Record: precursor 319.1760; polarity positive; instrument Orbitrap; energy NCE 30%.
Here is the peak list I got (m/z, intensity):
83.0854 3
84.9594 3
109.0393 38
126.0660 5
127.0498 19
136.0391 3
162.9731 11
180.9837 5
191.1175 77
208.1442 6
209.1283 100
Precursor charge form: [M+H]+. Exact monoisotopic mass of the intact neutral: 318.1692. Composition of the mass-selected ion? C16H23N4O3+. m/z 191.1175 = C11H15N2O+. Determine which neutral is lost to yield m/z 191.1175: C5H8N2O2. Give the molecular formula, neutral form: C16H22N4O3. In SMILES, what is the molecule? C1(=O)NC(=O)CCC1NC(=O)c1cc(C)n(C2CCCCC2)n1.
